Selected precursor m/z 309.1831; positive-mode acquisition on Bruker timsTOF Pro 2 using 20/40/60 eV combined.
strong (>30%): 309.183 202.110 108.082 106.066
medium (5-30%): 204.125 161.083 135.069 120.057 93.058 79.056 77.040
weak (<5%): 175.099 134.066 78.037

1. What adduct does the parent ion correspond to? [M+H]+
2. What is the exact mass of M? 308.1749
3. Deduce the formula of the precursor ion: C17H21N6+
4. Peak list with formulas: 204.125 C10H14N5+; 202.110 C10H12N5+; 161.083 C8H9N4+; 108.082 C7H10N+; 106.066 C7H8N+
5. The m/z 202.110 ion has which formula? C10H12N5+
6. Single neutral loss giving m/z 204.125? C7H7N
7. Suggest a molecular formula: C17H20N6
8. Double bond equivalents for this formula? 11
9. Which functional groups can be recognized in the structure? tertiary amine, aniline nitrogen, pyridine, pyrrolidine, imidazole
10. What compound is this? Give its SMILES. Cc1ncccc1CN1CCC(Nc2ccc3nccn3n2)C1
